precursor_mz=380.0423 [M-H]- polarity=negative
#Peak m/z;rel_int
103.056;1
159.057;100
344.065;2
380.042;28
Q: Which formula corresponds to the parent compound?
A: C17H11ClF3N3O2
Q: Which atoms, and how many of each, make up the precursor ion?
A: C17H10ClF3N3O2-
Q: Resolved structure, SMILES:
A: O=C(Cn1ncc(=O)c2ccccc21)Nc1c(Cl)cccc1C(F)(F)F
Q: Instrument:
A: Bruker timsTOF Pro 2
Q: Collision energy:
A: 20 eV
Q: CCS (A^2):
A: 179.8
